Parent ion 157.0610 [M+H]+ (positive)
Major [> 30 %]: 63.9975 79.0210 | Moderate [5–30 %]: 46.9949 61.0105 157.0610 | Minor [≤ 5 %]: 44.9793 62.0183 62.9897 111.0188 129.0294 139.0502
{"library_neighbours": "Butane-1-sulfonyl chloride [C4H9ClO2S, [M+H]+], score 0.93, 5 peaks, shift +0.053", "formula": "C6H8N2O3", "groups": "carboxylic acid; pyrazole", "smiles": "CCn1[nH]c(C(=O)O)cc1=O", "instrument": "Orbitrap ID-X, MSn scans merged into one pseudo-MS2", "collision_energy": "merged NCE 15/20/40/60"}
